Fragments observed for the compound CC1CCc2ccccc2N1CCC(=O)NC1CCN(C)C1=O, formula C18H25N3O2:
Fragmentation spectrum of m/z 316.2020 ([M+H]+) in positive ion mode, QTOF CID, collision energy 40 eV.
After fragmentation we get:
# DOMINANT (>30%)
160.113 [C11H14N+]
# INTERMEDIATE (5-30%)
118.065 [C8H8N+]; 132.081 [C9H10N+]
# MINOR (<5%)
91.054 [C7H7+]; 130.065 [C9H8N+]; 131.073 [C9H9N+]; 145.089 [C10H11N+]
